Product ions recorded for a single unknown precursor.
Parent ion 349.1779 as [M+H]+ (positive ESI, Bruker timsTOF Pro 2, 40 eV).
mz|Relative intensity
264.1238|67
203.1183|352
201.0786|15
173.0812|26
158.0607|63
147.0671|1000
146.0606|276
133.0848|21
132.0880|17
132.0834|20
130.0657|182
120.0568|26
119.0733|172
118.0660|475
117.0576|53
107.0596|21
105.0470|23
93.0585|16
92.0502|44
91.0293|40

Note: [M+H]+ assumed; M = 349.1779 - 1.0073 = 348.1706 Da.
54 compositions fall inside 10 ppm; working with C19H20N6O (+2.2 ppm; RDBE 13).
Main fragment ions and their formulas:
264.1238 C15H14N5+, loss of C4H7NO
203.1183 C12H15N2O+, loss of C7H6N4
158.0607 C10H8NO+, loss of C9H13N5
147.0671 C7H7N4+, loss of C12H14N2O
146.0606 C9H8NO+, loss of C10H13N5
130.0657 C9H8N+, loss of C10H13N5O
119.0733 C8H9N+, loss of C11H12N5O
118.0660 C8H8N+, loss of C11H13N5O
117.0576 C8H7N+, loss of C11H14N5O
Fragment-to-structure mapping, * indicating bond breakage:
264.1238 *CC(CNc1nc(C)cc(C#N)n1)C(*)c1cccnc1
203.1183 *C1CC(=O)N(C2CC2)C1c1cccnc1
147.0671 *CNc1nc(C)cc(C#N)n1
Verdict: Cc1cc(C#N)nc(NCC2CC(=O)N(C3CC3)C2c2cccnc2)n1 (formula C19H20N6O).
